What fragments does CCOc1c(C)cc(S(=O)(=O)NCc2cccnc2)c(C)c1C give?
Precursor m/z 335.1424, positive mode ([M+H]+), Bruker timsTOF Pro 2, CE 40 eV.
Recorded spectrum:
mz <- c(79.0422, 107.0609, 109.0754, 121.0651, 135.0800, 136.0888, 307.1110, 335.1441)
intensity <- c(18, 100, 4, 6, 5, 23, 5, 12)
assignment <- c("C5H5N+", "C6H7N2+", "C6H9N2+", NA, "C9H11O+", "C9H12O+", "C15H19N2O3S+", "C17H23N2O3S+")
Ion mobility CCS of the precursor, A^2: 185.2
